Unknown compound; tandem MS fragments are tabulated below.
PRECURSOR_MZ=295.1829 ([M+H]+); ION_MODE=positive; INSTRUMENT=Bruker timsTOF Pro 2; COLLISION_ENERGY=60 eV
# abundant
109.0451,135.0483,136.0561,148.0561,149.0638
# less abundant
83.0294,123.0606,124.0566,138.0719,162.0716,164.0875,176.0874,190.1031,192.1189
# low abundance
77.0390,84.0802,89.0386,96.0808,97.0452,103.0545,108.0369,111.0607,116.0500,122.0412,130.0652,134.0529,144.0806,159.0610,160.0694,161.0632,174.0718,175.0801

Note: [M+H]+ assumed; M = 295.1829 - 1.0073 = 294.1756 Da.
Even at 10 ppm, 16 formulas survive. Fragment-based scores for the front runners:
C16H23FN2O2 +4.3 ppm, 94%
C11H21F3N6 -8.0 ppm, 24%
C14H31O2PS -8.9 ppm, 17%
C21H23F -9.4 ppm, 27%
C9H20F2N8O +9.6 ppm, 36%
Most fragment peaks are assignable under C16H23FN2O2, so it is kept (+4.3 ppm, RDBE 6).
Diagnostic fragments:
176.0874 C11H11FN+, loss of C5H13NO2
164.0875 C10H11FN+, loss of C6H13NO2
149.0638 C9H8FN+, loss of C7H16NO2
148.0561 C9H7FN+, loss of C7H17NO2
136.0561 C8H7FN+, loss of C8H17NO2
135.0483 C8H6FN+, loss of C8H18NO2
109.0451 C7H6F+, loss of C9H18N2O2; fluorobenzyl
Structural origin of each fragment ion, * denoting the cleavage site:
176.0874 *c1cc(F)ccc1N1CCCC(*)C1
109.0451 *c1ccc(F)cc1C
Name: 2-ethoxy-N-[1-(4-fluoro-2-methylphenyl)piperidin-3-yl]acetamide; Formula: C16H23FN2O2; SMILES: c1(C)cc(F)ccc1N1CCCC(NC(=O)COCC)C1
